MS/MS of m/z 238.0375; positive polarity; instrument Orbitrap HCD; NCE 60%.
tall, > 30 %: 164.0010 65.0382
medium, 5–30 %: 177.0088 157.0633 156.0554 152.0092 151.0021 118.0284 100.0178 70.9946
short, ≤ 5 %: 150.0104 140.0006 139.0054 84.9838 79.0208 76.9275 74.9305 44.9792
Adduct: [M+H]+
Formula: C10H8ClN3O2
Groups: carboxylic acid; pyrazole; pyrimidine; aryl chloride
Smiles: O=C(O)c1cc(C2CC2)nc2c(Cl)cnn12
